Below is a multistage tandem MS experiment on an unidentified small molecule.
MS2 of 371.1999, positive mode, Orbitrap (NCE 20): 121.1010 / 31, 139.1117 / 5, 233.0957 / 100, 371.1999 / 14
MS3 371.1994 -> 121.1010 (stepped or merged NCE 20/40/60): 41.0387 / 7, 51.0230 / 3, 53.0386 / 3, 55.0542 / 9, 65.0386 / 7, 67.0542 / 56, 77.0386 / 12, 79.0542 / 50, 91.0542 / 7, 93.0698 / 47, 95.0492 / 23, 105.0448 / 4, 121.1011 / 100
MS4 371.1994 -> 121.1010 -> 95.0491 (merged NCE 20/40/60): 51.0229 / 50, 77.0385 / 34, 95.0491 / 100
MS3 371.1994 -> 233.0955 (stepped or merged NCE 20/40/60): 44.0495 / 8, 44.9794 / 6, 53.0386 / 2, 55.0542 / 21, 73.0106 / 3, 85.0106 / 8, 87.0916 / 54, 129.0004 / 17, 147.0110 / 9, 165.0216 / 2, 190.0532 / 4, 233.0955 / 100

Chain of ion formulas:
C18H31N2O4S+ -(C9H18N2O4S)-> C9H13+
C18H31N2O4S+ -(C9H14O)-> C9H17N2O3S+
adduct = [M+H]+
formula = C18H30N2O4S
smiles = O=C(CCC1CCCCC1)N1CCN(C(=O)C2CCS(=O)(=O)C2)CC1
